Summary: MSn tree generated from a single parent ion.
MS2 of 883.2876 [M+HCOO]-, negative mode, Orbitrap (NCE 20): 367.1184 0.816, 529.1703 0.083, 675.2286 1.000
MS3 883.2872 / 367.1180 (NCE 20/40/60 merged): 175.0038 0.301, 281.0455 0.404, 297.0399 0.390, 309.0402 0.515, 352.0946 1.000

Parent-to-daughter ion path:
C40H51O22-, minus C19H32O16 gives C21H19O6-
Formula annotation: C39H50O20
To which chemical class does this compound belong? Phenylpropanoids and polyketides / Flavonoids
Which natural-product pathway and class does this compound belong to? Shikimates and Phenylpropanoids / Flavonoids / Flavonols
Compound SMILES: COc1ccc(-c2oc3c(CC=C(C)C)c(OC4OC(CO)C(O)C(O)C4O)cc(O)c3c(=O)c2OC2OC(C)C(O)C(OC3OC(CO)C(O)C(O)C3O)C2O)cc1
Identified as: Epimedin A1
